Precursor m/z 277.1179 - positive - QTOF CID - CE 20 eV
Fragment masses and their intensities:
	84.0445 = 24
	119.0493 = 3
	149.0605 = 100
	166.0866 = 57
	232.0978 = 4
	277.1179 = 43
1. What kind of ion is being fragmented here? [M+H]+
2. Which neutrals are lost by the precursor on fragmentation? CH3NO (formamide (or NH3 + CO)) to 232.0978
3. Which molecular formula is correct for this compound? C14H16N2O4
4. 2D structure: O=C1CCC(C(=O)NCCc2ccc3c(c2)OCO3)N1
